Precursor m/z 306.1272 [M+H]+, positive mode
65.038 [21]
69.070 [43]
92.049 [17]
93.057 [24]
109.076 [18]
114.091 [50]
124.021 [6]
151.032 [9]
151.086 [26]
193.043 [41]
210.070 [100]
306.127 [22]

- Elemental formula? C15H19N3O2S
- Peak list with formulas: 210.070 C9H12N3OS+, 114.091 C6H12NO+, 69.070 C5H9+
- Which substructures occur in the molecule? amide, aniline nitrogen, benzene ring
- Putative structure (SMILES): CC(=O)Nc1ccc(NC(=S)NC(=O)C2CCCC2)cc1
- Instrument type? Orbitrap ID-X, MSn scans merged into one pseudo-MS2
- CE: merged NCE 15/20/40/60
